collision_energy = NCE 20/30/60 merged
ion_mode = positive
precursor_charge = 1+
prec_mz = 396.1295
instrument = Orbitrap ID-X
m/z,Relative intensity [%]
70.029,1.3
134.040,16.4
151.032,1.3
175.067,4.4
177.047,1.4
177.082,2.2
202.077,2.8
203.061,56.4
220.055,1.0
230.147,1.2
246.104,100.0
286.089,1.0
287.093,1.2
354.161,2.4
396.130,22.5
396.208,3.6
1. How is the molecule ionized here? [M+H]+
2. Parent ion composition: C20H19FN5OS+
3. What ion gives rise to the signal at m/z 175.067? C10H8FN2+
4. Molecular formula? C20H18FN5OS
5. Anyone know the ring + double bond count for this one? 14
6. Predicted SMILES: C(=O)(NCCn1ccc(-c2ccsc2)n1)c1cc(-c2ccc(F)cc2)nn1C
